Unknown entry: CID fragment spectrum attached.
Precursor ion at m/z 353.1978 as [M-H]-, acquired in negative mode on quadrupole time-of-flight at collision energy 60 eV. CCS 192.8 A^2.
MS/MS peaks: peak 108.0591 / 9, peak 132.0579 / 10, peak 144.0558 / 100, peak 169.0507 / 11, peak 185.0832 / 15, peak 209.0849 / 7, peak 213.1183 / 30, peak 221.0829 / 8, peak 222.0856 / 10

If [M-H]- is correct, the neutral compound is 353.1978 + 1.0073 = 354.2051 Da.
Mass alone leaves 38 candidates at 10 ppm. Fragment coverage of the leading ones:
C20H26N4O2 -1.4 ppm, 95%
C18H31N2O3P -6.1 ppm, 89%
C15H26N6O4 +9.9 ppm, 85%
m/z 169.0507 is explained by C20H26N4O2 as C9H5N4-; no subformula of C18H31N2O3P matches it.
Fragment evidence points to C20H26N4O2; deviation -1.4 ppm, 10 rings plus double bonds.
Consistent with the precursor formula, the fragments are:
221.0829 C13H9N4-, loss of C7H16O2
209.0849 C12H9N4-, loss of C8H16O2
185.0832 C10H9N4-, loss of C10H16O2
169.0507 C9H5N4-, loss of C11H20O2
144.0558 C8H6N3-, loss of C12H19NO2
Substructure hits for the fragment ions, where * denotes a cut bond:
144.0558 *Nc1nc2ccccc2nc1*
It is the C20H26N4O2 compound drawn as O=C(CCC1CCOCC1)Nc1nc2ccccc2nc1N1CCCC1.
